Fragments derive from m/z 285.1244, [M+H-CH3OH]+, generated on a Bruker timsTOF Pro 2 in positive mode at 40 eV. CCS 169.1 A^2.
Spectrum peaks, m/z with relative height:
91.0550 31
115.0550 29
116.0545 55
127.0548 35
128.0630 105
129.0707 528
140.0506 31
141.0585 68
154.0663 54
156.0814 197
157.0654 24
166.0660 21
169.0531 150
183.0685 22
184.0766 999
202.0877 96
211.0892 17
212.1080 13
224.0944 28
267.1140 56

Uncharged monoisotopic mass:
316.1423
Proposed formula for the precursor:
C16H17N2O3+
Formula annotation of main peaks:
267.1140 C16H15N2O2+; 184.0766 C12H10NO+; 169.0531 C11H7NO+; 156.0814 C11H10N+; 154.0663 C11H8N+; 141.0585 C10H7N+; 140.0506 C10H6N+; 91.0550 C7H7+
What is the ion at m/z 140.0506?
C10H6N+
What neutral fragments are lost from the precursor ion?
H2O (water) to 267.1140
Neutral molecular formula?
C17H20N2O4
Index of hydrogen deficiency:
9
Groups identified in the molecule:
amide, methoxy, benzene ring, pyridine
Library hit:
N-(2,2-dimethoxyethyl)-5-(3-methylphenoxy)pyridine-2-carboxamide
Which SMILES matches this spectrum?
COC(CNC(=O)c1ccc(Oc2cccc(C)c2)cn1)OC
